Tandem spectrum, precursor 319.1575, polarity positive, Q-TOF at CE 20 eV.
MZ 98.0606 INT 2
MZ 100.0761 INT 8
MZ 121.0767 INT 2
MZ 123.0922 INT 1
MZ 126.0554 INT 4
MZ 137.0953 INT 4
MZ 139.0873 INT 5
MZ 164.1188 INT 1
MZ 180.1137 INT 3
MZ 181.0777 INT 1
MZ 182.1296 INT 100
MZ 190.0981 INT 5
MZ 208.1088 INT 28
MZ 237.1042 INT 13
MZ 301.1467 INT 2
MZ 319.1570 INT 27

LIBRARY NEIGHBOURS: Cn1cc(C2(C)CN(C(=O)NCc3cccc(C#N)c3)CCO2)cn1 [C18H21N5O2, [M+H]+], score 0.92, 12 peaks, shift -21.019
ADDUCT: [M+H]+
FORMULA: C16H19FN4O2
DIAGNOSTIC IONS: 100.0761 = methylene-morpholinium
RDBE: 9
SMILES: Fc1ccccc1NC(=O)N1CCOC(C)(c2cnn(C)c2)C1
NAME: N-(2-fluorophenyl)-2-methyl-2-(1-methyl-1H-pyrazol-4-yl)morpholine-4-carboxamide
